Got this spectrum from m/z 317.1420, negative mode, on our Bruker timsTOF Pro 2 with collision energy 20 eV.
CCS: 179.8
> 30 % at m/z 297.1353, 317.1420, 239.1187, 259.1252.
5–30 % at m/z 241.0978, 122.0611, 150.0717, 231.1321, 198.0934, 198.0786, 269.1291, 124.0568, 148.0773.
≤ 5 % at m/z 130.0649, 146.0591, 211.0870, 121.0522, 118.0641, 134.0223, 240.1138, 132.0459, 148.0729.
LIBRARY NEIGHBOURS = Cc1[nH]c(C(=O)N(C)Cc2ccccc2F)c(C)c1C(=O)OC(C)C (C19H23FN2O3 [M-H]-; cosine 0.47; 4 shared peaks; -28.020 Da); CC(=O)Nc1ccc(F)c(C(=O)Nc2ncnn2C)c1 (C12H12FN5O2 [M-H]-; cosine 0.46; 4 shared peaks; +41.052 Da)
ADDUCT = [M-H]-
NEUTRAL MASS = 318.1492
FORMULA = C16H19FN4O2
PRECURSOR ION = C16H18FN4O2-
FRAGMENTS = 297.1353 C16H17N4O2-, 150.0717 C9H9FN-, 148.0773 C9H10NO-, 146.0591 C9H8NO-, 130.0649 C9H8N-, 124.0568 C7H7FN-, 121.0522 C5H5N4-
NEUTRAL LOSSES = FH (hydrogen fluoride) to 297.1353
SMILES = Cc1ccc(F)c(N2CCCC(n3cc(CCO)nn3)C2=O)c1
